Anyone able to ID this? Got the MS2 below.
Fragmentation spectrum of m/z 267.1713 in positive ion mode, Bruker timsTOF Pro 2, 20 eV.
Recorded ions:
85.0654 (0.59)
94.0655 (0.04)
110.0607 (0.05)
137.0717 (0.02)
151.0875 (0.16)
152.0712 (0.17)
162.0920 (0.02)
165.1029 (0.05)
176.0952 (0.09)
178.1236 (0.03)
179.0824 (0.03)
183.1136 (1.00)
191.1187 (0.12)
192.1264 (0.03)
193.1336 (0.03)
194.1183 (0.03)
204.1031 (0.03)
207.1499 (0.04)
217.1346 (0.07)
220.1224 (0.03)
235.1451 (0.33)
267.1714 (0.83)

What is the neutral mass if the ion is [M+H]+? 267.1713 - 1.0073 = 266.1640 Da.
13 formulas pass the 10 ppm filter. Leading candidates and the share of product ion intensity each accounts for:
C7H22N8OS +1.1 ppm, 68%
C14H22N2O3 +3.7 ppm, 97%
C9H23ClN6O +6.9 ppm, 52%
C8H23N6O2P +7.6 ppm, 72%
C7H19FN8O2 +9.5 ppm, 82%
C14H22N2O3 is favoured by the fragmentation data (+3.7 ppm; RDBE 5).
Fragment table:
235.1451 C13H19N2O2+, loss of methanol (CH4O)
191.1187 C11H15N2O+, loss of C3H8O2
183.1136 C9H15N2O2+, loss of C5H8O
176.0952 C10H12N2O+, loss of C4H11O2
152.0712 C8H10NO2+, loss of C6H13NO
151.0875 C8H11N2O+, loss of C6H12O2
85.0654 C5H9O+, loss of C9H14N2O2
Cleaved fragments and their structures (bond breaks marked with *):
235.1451 *C1CC(N(C)C(=O)c2cc(C(C)(C)C)on2)C1
183.1136 *N(C)C(=O)c1cc(C(C)(C)C)on1
152.0712 *C(=O)c1cc(C(C)(C)C)on1
85.0654 *C1CC(OC)C1
Output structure COC1CC(N(C)C(=O)c2cc(C(C)(C)C)on2)C1, formula C14H22N2O3.
